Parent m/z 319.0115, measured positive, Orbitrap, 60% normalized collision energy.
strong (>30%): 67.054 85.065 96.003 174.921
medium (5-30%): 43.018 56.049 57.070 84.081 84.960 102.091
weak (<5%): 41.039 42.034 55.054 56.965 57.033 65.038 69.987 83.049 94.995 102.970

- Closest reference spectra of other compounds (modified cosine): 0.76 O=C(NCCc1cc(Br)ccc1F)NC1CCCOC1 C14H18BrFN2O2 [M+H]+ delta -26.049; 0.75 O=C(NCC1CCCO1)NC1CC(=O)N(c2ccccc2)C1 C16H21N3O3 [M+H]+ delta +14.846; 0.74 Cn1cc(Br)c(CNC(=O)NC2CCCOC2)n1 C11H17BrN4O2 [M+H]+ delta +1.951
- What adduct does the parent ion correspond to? [M+H]+
- Formula: C11H15BrN2O2S
- Give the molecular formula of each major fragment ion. 174.921 C5H4BrS+; 96.003 C5H4S+; 85.065 C5H9O+
- Are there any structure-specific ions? 57.070 = butyl cation
- How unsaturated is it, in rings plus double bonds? 5
- Which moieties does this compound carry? urea, thiophene, aryl bromide
- Structure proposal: O=C(NCc1ccc(Br)s1)NCC1CCCO1
